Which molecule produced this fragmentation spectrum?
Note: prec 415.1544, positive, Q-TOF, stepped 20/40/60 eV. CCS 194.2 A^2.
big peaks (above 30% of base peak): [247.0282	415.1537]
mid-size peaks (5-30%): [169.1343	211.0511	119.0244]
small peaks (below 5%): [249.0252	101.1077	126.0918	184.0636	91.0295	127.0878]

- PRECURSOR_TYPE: [M+H]+
- Identify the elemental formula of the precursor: C21H24ClN4O3+
- Peak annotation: 211.0511 C12H7N2O2+, 169.1343 C9H17N2O+, 119.0244 C6H3N2O+, 101.1077 C5H13N2+
- m/z 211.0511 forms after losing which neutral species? C9H17ClN2O
- Neutral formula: C21H23ClN4O3
- Substructure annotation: amide, urea, benzene ring, pyridine, aryl chloride
- Enter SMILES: O=C(Nc1ccnc(Oc2ccccc2Cl)c1)N1CCCN(C(=O)C2CC2)CC1
